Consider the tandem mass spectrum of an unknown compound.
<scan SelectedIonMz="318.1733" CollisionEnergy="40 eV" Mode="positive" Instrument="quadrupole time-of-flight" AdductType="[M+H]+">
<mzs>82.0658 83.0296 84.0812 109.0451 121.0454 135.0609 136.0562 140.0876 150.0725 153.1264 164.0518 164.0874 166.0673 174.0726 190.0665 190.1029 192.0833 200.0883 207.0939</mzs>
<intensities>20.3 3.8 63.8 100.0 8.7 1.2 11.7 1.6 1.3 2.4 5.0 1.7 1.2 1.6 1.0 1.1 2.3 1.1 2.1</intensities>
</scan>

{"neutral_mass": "317.1652", "precursor_ion": "C16H21FN5O+", "diagnostic_ions": "109.0451 = fluorobenzyl; 84.0812 = tetrahydropyridinium (piperidine type)", "formula": "C16H20FN5O", "smiles": "CN(Cc1ccccc1F)C(=O)c1cn(C2CCNCC2)nn1"}
